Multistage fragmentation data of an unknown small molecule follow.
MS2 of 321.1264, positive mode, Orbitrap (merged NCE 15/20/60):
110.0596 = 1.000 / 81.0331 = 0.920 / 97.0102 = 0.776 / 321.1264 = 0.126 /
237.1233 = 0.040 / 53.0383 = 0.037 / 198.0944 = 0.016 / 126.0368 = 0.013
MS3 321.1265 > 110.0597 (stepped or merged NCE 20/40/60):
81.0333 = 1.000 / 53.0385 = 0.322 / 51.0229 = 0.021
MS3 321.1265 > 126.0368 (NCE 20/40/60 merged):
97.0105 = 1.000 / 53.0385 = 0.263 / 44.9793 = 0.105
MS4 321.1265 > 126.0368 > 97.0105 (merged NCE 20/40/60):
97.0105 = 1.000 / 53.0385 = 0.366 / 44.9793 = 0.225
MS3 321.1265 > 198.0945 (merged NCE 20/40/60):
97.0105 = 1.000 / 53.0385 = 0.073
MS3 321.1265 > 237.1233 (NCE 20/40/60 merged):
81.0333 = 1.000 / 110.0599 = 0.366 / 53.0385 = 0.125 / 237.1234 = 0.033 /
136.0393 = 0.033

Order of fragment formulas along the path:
C16H21N2O3S+ -(C10H13NO2S)-> C6H8NO+
C16H21N2O3S+ -(C10H13NO3)-> C6H8NS+ -(CH3N)-> C5H5S+
C16H21N2O3S+ -(C4H4S)-> C12H17N2O3+
{"adduct": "[M+H]+", "formula": "C16H20N2O3S", "smiles": "N(C(=O)N(Cc1ccoc1)Cc1cccs1)C1CCOCC1"}
